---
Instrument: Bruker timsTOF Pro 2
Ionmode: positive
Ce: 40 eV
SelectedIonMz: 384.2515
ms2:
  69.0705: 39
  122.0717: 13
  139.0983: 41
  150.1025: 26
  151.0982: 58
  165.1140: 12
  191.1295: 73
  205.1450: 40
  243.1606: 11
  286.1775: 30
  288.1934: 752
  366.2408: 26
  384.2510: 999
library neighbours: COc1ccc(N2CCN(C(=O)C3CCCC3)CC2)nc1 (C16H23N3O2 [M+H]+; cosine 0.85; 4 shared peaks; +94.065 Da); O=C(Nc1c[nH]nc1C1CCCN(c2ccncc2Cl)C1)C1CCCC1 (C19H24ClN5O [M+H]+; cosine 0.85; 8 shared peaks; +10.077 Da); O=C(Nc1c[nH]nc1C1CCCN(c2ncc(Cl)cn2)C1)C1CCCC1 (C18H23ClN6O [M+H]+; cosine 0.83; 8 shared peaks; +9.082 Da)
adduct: [M+H]+
candidate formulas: C20H29N7O (+2.3 ppm), C18H39FNO2PS (+5.0 ppm), C18H39Cl2N3O (-7.3 ppm), C22H38ClNS (+7.5 ppm), C13H34N7O4P (+8.4 ppm); 35 CHNOPSFCl formulas within 10 ppm
formula: C20H29N7O
fragments: 288.1934 C14H22N7+; 191.1295 C10H15N4+; 151.0982 C7H11N4+
rdbe: 10
smiles: CN(C)c1nccc(N2CCCC(c3n[nH]cc3NC(=O)C3CCCC3)C2)n1
